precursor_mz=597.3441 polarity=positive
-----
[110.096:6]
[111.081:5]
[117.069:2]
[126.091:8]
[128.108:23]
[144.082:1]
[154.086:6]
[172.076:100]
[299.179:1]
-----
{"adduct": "[2M+H]+", "neutral_mass": "298.1681", "formula": "C18H22N2O2", "smiles": "c1c(C(=O)N2CCCC3OCCC32)[nH]c2ccc(C)c(C)c12", "instrument": "Bruker timsTOF Pro 2", "collision_energy": "60 eV", "ccs": "238.5"}
